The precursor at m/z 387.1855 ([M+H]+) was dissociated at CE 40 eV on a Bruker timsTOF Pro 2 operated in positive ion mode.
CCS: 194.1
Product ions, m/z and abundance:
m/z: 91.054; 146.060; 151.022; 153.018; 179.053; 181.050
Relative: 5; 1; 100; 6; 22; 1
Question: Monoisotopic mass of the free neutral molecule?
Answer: 386.1776
Question: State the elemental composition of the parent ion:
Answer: C20H27N4O2S+
Question: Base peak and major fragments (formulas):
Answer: 179.053 C10H11OS+; 151.022 C8H7OS+; 91.054 C7H7+
Question: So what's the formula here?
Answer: C20H26N4O2S
Question: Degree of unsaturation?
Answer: 10
Question: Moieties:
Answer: amide, thioether, benzene ring, pyrrolidine, pyrazole
Question: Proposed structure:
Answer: CCSCc1ccccc1C(=O)N1CC(C(N)=O)C(c2cnn(C)c2C)C1
